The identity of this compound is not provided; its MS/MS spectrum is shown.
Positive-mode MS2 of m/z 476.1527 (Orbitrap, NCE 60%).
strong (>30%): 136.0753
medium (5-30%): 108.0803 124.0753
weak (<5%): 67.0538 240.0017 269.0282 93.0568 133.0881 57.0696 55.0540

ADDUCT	[M+H]+
NEUTRAL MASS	475.1471
PRECURSOR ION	C23H31BrN3O3+
FRAGMENTS	136.0753 C8H10NO+, 124.0753 C7H10NO+, 108.0803 C7H10N+
FORMULA	C23H30BrN3O3
RDBE	10
GROUPS	amide, aniline nitrogen, benzene ring, pyridine, aryl bromide
SMILES	CCN(c1cc(Br)cc(C(=O)NCc2c(C)cc(C)[nH]c2=O)c1C)C1CCOCC1
